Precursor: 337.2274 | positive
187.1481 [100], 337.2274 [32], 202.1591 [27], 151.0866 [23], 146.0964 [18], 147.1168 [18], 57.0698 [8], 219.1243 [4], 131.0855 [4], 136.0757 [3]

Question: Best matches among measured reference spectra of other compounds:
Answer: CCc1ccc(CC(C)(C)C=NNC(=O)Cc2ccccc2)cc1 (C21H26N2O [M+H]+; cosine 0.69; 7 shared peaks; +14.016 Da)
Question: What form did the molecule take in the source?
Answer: [M+H]+
Question: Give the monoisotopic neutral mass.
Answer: 336.2202
Question: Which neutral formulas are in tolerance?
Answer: C22H28N2O (-0.1 ppm), C19H29FN2O2 (-3.5 ppm), C17H28F4N2 (+3.8 ppm); 7 CHNOPSFCl formulas within 5 ppm
Question: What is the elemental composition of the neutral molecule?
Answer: C22H28N2O
Question: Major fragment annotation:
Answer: 202.1591 C14H20N+; 187.1481 C14H19+; 146.0964 C10H12N+
Question: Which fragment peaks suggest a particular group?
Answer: 57.0698 = butyl cation
Question: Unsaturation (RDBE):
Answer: 10
Question: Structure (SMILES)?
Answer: CC(C=NNC(=O)Cc1ccccc1)Cc1ccc(C(C)(C)C)cc1
Question: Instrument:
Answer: Orbitrap ID-X
Question: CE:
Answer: NCE 15
